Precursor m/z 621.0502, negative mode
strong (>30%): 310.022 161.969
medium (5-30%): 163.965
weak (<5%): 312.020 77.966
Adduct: [2M-H]-
Formula: C13H13NO4S2
Smiles: O=C(O)C(CNS(=O)(=O)c1cccs1)c1ccccc1
Instrument: Bruker timsTOF Pro 2
Collision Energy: 20/40/60 eV combined
Ccs: 230.8
